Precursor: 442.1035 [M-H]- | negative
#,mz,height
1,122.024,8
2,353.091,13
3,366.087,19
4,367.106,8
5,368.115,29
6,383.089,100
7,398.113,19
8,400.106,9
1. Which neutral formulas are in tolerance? C17H28ClFNO5PS (+2.1 ppm), C24H17N3O6 (-2.2 ppm), C15H30ClF3NO2PS2 (+2.6 ppm), C21H18FN3O7 (-4.7 ppm); 145 CHNOPSFCl formulas within 5 ppm
2. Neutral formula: C24H17N3O6
3. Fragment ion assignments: 398.113 C23H16N3O4-; 368.115 C23H16N2O3-; 366.087 C22H12N3O3-
4. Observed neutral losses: CO2 (carbon dioxide) to 398.113
5. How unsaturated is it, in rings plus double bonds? 18
6. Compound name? QNZ46
7. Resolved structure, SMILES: COc1ccc2nc(C=Cc3cccc([N+](=O)[O-])c3)n(-c3ccc(C(=O)O)cc3)c(=O)c2c1
8. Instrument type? Orbitrap ID-X
9. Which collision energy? 30% (normalized)
